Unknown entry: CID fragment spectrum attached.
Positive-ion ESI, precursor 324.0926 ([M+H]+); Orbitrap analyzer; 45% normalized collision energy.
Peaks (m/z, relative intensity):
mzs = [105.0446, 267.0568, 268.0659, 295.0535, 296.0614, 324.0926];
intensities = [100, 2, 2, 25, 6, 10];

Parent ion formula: C16H14N5OS+. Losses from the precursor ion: C2H4 (ethylene) to 296.0614. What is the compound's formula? C16H13N5OS. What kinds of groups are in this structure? benzene ring; pyridine. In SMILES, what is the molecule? n1ccc(-c2nnc3sc(-c4ccccc4OCC)nn23)cc1.
